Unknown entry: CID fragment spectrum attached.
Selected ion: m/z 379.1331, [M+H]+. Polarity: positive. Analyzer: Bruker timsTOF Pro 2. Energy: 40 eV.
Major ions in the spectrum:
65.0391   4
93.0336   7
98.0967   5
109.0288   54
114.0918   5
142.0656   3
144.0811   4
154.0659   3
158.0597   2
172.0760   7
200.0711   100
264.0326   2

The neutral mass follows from [M+H]+ as 379.1331 - 1.0073 = 378.1258 Da.
Of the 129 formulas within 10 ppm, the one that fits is C18H22N2O5S (+2.3 ppm, RDBE 9).
Interpreting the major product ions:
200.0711 C12H10NO2+, loss of C6H13NO3S
172.0760 C11H10NO+, loss of C7H13NO4S
109.0288 C6H5O2+, loss of C12H18N2O3S
98.0967 C6H12N+, loss of C12H11NO5S
93.0336 C6H5O+, loss of C12H18N2O4S
Substructure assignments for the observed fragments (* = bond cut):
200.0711 *c1ccc(NC(=O)c2ccc(C)o2)cc1
109.0288 *C(=O)c1ccc(C)o1
Taken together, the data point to Cc1ccc(C(=O)Nc2ccc(S(=O)(=O)N3CC(C)OC(C)C3)cc2)o1 (C18H22N2O5S).
